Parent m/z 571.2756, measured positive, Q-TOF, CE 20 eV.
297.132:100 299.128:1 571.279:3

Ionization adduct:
[2M+Na]+
MolecularFormula:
C14H18N4O2
